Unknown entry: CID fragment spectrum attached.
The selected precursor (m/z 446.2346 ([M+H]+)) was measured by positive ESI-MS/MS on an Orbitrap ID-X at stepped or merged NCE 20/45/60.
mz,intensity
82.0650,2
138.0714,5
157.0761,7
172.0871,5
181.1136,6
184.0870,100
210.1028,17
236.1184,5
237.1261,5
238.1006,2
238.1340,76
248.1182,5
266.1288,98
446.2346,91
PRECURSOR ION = C26H29FN5O+
FRAGMENTS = 266.1288 C16H16N3O+; 248.1182 C16H14N3+; 238.1340 C15H16N3+; 210.1028 C13H12N3+; 184.0870 C11H10N3+; 181.1136 C10H14FN2+; 157.0761 C10H9N2+; 138.0714 C8H9FN+
FORMULA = C26H28FN5O
SMILES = O=C(C1CCN(c2ccc(-c3ccccc3)nn2)CC1)N1CCN(c2ccccc2F)CC1
